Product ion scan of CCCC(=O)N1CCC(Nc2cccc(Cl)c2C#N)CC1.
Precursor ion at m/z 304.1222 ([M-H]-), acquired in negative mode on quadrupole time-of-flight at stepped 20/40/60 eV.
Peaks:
strong (>30%): 234.081 [C12H13ClN3-] 304.123 [C16H19ClN3O-]
medium (5-30%): 151.007 [C7H4ClN2-] 177.022 [C9H6ClN2-]
weak (<5%): 115.029 [C7H3N2-] 150.011 [C8H5ClN-]
Collision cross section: 176.8
